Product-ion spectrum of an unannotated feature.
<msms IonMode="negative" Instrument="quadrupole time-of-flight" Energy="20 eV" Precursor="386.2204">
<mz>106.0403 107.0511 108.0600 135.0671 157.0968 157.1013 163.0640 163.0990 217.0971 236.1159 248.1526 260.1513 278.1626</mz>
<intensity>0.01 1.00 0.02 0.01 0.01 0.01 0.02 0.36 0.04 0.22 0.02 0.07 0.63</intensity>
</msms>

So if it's [M-H]-, the molecule itself is 386.2204 + 1.0073 = 387.2277 Da.
Formula: C20H29N5O3, +1.6 ppm, RDBE 9 (one of 44 candidates at 10 ppm).
Fragments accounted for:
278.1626 C13H20N5O2-, loss of C7H8O
260.1513 C13H18N5O-, loss of C7H10O2
236.1159 C10H14N5O2-, loss of C10H14O
217.0971 C12H13N2O2-, loss of C8H15N3O
107.0511 C7H7O-, loss of C13H21N5O2
Taken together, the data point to Cc1cccc(OCC(O)CN(C(=O)NCc2nnc3n2CCC3)C(C)C)c1 (C20H29N5O3).
